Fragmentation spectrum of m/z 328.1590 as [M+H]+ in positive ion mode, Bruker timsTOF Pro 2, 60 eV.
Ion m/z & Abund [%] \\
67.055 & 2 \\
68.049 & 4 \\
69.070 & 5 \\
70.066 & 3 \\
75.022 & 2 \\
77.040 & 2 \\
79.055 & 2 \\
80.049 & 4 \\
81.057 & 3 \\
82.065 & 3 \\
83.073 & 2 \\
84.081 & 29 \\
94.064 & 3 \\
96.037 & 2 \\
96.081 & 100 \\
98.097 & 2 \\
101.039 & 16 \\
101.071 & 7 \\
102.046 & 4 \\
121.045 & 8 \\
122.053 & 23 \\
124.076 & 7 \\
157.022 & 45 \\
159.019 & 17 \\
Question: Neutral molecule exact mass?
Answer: 327.1514
Question: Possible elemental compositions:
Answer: C13H26FNO5S (+0.5 ppm), C16H23ClFN3O (+1.1 ppm), C19H22ClN3 (+4.6 ppm), C11H26ClN5O2S (+6.6 ppm), C13H21N5O5 (-7.8 ppm); 33 CHNOPSFCl formulas within 10 ppm
Question: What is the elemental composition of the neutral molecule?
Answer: C16H23ClFN3O
Question: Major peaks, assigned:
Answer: 157.022 C8H7ClF+, 122.053 C8H7F+, 101.039 C8H5+, 96.081 C6H10N+, 84.081 C5H10N+
Question: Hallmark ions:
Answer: 84.081 = tetrahydropyridinium (piperidine type)
Question: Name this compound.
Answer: 2-(4-{[(2-chloro-6-fluoro-4-methylphenyl)methyl]amino}piperidin-1-yl)-N-methylacetamide
Question: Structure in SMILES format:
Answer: CNC(=O)CN1CCC(NCc2c(F)cc(C)cc2Cl)CC1
